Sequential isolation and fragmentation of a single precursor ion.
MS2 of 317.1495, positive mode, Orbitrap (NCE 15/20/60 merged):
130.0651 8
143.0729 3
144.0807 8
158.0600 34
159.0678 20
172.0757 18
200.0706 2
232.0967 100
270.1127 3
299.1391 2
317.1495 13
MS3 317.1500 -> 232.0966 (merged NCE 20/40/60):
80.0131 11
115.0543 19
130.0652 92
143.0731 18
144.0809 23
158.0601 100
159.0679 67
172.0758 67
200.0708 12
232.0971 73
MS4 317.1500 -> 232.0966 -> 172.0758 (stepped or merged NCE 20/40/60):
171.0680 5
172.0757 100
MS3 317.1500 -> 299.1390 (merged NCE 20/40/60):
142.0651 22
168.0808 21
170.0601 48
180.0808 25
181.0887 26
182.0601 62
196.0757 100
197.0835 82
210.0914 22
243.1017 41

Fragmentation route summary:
C17H21N2O4+ -(C4H7NO)-> C13H14NO3+ -(C2H4O2)-> C11H10NO+
C17H21N2O4+ -(H2O)-> C17H19N2O3+
Adduct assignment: [M+H]+. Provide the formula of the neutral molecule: C17H20N2O4. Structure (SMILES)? COC(=O)COc1ccc(NC(=O)C(C)CN)c2ccccc12.
